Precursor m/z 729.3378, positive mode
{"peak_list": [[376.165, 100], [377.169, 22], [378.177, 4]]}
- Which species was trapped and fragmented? [2M+Na]+
- Monoisotopic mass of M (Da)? 353.1751
- Neutral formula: C17H24FN3O4
- Assign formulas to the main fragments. 376.165 C17H24FN3NaO4+
- Which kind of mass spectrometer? Bruker timsTOF Pro 2
- CE: 20 eV
- CCS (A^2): 253.3
